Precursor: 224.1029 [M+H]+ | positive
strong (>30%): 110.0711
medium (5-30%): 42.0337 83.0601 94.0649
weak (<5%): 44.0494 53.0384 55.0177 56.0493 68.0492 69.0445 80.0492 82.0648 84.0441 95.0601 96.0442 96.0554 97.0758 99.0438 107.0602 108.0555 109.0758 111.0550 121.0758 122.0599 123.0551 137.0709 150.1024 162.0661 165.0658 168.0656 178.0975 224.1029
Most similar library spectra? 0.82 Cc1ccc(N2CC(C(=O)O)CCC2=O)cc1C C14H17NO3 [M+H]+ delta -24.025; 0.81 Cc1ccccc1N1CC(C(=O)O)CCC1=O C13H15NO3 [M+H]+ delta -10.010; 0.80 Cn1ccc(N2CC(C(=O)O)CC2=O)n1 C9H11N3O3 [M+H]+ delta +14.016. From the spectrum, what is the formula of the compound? C10H13N3O3. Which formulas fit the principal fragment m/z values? 162.0661 C8H8N3O+; 110.0711 C5H8N3+; 83.0601 C4H7N2+; 55.0177 C3H3O+; 42.0337 C2H4N+. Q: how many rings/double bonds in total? 6. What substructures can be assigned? carboxylic acid; lactam; pyrazole. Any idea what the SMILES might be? n1cc(N2CC(C(=O)O)CCC2=O)cn1C. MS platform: Orbitrap ID-X. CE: NCE 45%.
